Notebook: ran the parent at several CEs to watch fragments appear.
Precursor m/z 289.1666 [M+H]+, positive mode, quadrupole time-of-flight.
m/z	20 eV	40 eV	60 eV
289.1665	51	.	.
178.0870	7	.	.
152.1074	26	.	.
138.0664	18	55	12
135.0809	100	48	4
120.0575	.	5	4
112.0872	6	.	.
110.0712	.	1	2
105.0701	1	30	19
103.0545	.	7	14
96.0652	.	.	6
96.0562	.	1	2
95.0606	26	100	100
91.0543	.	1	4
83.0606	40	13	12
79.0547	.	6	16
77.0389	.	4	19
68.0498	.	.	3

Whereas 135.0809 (C9H11O+) is the most intense fragment under gentle conditions, 95.0606 (C5H7N2+) prevails under harsh ones.
Question: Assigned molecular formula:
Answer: C15H20N4O2
Question: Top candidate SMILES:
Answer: COc1ccccc1CCNC(=O)NCc1ccnn1C
